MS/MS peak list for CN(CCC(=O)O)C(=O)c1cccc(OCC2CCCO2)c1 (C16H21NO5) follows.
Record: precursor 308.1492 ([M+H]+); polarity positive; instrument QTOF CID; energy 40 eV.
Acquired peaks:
below 5%: [85.065	133.066]
5-30%: [93.034]
above 30% of base peak: [121.029	205.086]
Ion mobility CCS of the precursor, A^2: 172.9
